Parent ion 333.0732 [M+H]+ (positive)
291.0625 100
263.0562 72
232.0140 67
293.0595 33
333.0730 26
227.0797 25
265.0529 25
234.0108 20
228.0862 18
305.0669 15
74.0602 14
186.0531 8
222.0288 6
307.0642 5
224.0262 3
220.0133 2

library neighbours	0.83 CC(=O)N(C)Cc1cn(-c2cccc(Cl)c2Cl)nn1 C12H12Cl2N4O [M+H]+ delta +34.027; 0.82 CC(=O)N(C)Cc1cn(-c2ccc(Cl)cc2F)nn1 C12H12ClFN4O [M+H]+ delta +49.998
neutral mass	332.0652
candidate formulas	C9H13F4N4O3P (-0.7 ppm), C16H16N2O2S2 (+1.8 ppm), C13H12ClF3N4O (+2.3 ppm), C15H12N2O7 (+4.4 ppm); 95 CHNOPSFCl formulas within 10 ppm
formula	C13H12ClF3N4O
smiles	CC(=O)N(C)Cc1cn(-c2cc(C(F)(F)F)ccc2Cl)nn1
instrument	Bruker timsTOF Pro 2
collision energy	20 eV
ccs	170.9
